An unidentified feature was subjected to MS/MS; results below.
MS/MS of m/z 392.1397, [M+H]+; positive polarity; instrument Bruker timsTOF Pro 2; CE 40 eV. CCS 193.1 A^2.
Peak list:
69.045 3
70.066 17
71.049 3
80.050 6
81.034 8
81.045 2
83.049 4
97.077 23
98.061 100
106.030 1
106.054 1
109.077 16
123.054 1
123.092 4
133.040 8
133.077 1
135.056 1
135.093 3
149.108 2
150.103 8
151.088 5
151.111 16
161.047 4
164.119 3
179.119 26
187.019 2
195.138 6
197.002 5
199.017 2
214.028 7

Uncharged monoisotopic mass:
391.1314
Precursor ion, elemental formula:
C17H22N5O4S+
Which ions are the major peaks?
179.119 C10H15N2O+, 98.061 C5H8NO+, 97.077 C5H9N2+
Can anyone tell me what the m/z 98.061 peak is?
C5H8NO+
Interpret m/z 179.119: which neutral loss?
C7H7N3O3S
What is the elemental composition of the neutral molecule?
C17H21N5O4S
Ring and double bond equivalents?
10
Structural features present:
sulfonamide, pyridine, pyrazole
Molecular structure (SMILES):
CCn1cc(C2OCCCC2NS(=O)(=O)c2cnc3onc(C)c3c2)cn1
